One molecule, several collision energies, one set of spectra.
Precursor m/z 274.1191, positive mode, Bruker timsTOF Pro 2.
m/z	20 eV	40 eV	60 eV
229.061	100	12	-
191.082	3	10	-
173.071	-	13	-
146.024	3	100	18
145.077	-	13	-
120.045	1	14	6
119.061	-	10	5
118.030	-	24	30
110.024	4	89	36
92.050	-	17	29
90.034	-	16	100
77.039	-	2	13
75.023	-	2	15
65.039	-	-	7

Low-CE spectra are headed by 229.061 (C12H9N2O3+); high-CE spectra are headed by 90.034 (C6H4N+).
{"adduct": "[M+H]+", "formula": "C14H15N3O3", "smiles": "CCNC(=O)c1cccc(NC(=O)c2cc(C)on2)c1", "name": "N-[3-(ethylcarbamoyl)phenyl]-5-methyl-1,2-oxazole-3-carboxamide"}
